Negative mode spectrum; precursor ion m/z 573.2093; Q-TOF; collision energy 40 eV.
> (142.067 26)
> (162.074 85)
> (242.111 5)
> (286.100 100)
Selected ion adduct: [2M-H]-
Neutral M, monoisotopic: 287.1081
Anyone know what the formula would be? C12H15F2N3O3
Fragmentation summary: 242.111 C11H14F2N3O-; 162.074 C7H10F2NO-; 142.067 C7H9FNO-
Proper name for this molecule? 2-[3-(4,4-difluorocyclohexaneamido)-1H-pyrazol-1-yl]acetic acid
What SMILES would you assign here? O=C(O)Cn1ccc(NC(=O)C2CCC(F)(F)CC2)n1
